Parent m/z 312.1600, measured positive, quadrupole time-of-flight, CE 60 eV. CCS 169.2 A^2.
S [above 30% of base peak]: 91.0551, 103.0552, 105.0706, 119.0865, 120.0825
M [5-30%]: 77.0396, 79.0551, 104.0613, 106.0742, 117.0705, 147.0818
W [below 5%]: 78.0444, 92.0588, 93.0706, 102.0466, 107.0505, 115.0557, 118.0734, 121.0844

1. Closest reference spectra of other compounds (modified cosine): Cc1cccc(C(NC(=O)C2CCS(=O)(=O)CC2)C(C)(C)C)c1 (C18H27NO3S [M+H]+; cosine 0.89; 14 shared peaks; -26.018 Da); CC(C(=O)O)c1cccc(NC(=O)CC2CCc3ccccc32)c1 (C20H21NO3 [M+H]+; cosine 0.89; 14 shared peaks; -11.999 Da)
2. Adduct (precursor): [M+H]+
3. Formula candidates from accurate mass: C19H21NO3 (+1.9 ppm), C17H23F2NS (+2.6 ppm), C11H25N3O5S (+4.0 ppm), C13H22N5O2P (+5.2 ppm), C9H19F6N5 (-5.6 ppm); 29 CHNOPSFCl formulas within 10 ppm
4. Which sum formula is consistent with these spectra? C19H21NO3
5. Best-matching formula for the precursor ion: C19H22NO3+
6. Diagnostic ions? 91.0551 = benzyl/tropylium, 77.0396 = phenyl
7. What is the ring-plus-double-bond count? 10
8. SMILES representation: c1(C)ccccc1CCC(=O)NCC(C(=O)O)c1ccccc1
9. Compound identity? 3-[3-(2-methylphenyl)propanamido]-2-phenylpropanoic acid
